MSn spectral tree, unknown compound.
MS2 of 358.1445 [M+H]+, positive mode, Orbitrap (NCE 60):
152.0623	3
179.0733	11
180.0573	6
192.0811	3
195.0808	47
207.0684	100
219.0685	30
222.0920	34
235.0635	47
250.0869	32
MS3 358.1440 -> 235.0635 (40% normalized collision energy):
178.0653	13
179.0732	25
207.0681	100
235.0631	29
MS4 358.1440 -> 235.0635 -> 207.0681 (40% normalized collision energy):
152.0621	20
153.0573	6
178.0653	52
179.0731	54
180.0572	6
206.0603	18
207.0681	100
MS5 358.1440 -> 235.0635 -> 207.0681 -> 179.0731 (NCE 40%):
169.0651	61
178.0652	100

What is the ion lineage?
C23H20NO3+ -(C8H11O)-> C15H9NO2+ -(CO)-> C14H9NO+ -(CO)-> C13H9N+
Determine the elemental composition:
C23H19NO3
Chemical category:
Benzene and substituted derivatives / Diphenylmethanes
Structure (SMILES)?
COc1ccc(C(=C2C(=O)Nc3ccccc32)c2ccc(OC)cc2)cc1
